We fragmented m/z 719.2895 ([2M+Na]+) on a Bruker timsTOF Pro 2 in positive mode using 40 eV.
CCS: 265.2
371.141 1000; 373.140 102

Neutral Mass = 348.1508
Formula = C18H24N2O3S
